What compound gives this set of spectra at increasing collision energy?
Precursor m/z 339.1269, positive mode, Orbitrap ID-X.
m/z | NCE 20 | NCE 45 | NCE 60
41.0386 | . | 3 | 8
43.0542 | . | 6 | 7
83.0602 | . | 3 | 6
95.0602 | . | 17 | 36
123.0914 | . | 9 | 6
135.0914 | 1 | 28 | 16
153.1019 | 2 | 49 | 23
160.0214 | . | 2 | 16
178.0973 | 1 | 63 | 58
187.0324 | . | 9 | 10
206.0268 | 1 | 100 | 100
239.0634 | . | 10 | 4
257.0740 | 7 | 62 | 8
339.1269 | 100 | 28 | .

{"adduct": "[M+H]+", "fragments": "257.0740 C14H13N2OS+; 239.0634 C14H11N2S+; 178.0973 C9H12N3O+; 160.0214 C9H6NS+; 135.0914 C8H11N2+; 95.0602 C5H7N2+", "formula": "C18H18N4OS", "smiles": "Cc1cnn(CC2CN(C(=O)c3csc(-c4ccccc4)n3)C2)c1"}
